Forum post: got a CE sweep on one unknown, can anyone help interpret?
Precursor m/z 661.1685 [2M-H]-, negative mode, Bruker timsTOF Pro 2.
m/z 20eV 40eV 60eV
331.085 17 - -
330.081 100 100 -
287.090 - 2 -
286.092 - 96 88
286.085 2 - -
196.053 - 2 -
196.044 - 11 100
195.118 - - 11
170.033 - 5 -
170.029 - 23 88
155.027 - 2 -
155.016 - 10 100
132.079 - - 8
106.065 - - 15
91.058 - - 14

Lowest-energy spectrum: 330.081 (C17H16NO4S-) on top. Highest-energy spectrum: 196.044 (C9H10NO2S-) on top.
Formula: C17H17NO4S
Name: 5-[({bicyclo[4.2.0]octa-1,3,5-trien-7-yl}methyl)sulfamoyl]-2-methylbenzoic acid
Smiles: Cc1ccc(S(=O)(=O)NCC2Cc3ccccc32)cc1C(=O)O
